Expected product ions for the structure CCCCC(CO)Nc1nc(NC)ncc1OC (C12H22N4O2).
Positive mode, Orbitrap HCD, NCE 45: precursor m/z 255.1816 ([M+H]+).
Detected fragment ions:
moz=55.054 RelativeIntensity=11 ann=C4H7+ | moz=112.074 RelativeIntensity=3 ann=C4H8N4+ | moz=139.061 RelativeIntensity=3 ann=C5H7N4O+ | moz=140.069 RelativeIntensity=84 ann=C5H8N4O+ | moz=141.077 RelativeIntensity=4 ann=C5H9N4O+ | moz=155.093 RelativeIntensity=100 ann=C6H11N4O+ | moz=181.108 RelativeIntensity=2 ann=C8H13N4O+ | moz=209.140 RelativeIntensity=9 ann=C10H17N4O+ | moz=237.171 RelativeIntensity=2 ann=C12H21N4O+ | moz=255.182 RelativeIntensity=16 ann=C12H23N4O2+
